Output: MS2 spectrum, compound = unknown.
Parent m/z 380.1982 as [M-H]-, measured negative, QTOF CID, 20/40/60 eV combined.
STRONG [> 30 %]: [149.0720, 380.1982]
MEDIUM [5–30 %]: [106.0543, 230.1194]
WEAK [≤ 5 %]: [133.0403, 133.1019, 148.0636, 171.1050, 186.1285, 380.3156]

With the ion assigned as [M-H]-, the free molecule has mass 380.1982 + 1.0073 = 381.2055.
Taking C22H27N3O3 from the 50 candidates at 10 ppm (+0.6 ppm error, RDBE 11).
Interpretation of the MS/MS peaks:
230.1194 C14H16NO2-, loss of C8H10N2O
149.0720 C8H9N2O-, loss of C14H17NO2
133.1019 C10H13-, loss of C12H13N3O3
106.0543 C6H6N2-, loss of C16H20NO3
Suggested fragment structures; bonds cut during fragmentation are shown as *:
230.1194 *C(=O)C(C)NC(=O)c1ccc(C(C)(C)C)cc1
149.0720 *Nc1ccc(NC(C)=O)cc1
133.1019 *c1ccc(C(C)(C)C)cc1
106.0543 *Nc1ccc(N*)cc1
The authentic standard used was 2-[(4-tert-butylphenyl)formamido]-N-(4-acetamidophenyl)propanamide, C22H27N3O3, SMILES CC(=O)Nc1ccc(NC(=O)C(C)NC(=O)c2ccc(C(C)(C)C)cc2)cc1.
